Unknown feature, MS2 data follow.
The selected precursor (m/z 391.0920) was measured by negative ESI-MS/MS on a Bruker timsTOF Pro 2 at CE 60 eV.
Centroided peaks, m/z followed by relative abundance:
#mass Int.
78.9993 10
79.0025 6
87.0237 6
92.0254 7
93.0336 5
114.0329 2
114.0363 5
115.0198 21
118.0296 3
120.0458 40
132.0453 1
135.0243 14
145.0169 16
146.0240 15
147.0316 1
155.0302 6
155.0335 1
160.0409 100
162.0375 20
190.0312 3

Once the [M-H]- adduct is accounted for, M = 391.0920 + 1.0073 = 392.0993 Da.
Formula: C19H15F3N2O4, +2.3 ppm, RDBE 12 (one of 186 candidates at 10 ppm).
What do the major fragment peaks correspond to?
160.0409 C9H6NO2-, loss of C10H8F3NO2
146.0240 C8H4NO2-, loss of C11H10F3NO2
145.0169 C8H3NO2-, loss of C11H11F3NO2
120.0458 C7H6NO-, loss of C12H8F3NO3
92.0254 C6H4O-, loss of C13H10F3N2O3
The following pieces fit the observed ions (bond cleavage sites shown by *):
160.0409 *c1ccc2c(c1)C(=O)N(C)C2=O
146.0240 *c1ccc2c(c1)C(=O)N(*)C2=O
145.0169 *c1ccc2c(c1)C(=O)N(*)C2=O
120.0458 *NCc1cccc(O*)c1
These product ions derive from CN1C(=O)c2ccc(C(=O)NCc3cccc(OCC(F)(F)F)c3)cc2C1=O, molecular formula C19H15F3N2O4.
